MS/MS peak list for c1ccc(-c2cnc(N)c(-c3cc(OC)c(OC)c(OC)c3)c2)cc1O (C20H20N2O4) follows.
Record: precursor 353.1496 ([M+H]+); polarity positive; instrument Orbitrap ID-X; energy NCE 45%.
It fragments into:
249.102 (6), 263.118 (14), 264.126 (12), 291.113 (10), 292.121 (100), 295.108 (4), 304.096 (4), 307.108 (10), 308.116 (7), 309.123 (7), 319.108 (15), 320.116 (4), 322.108 (4), 323.103 (59), 337.118 (29), 353.149 (33)
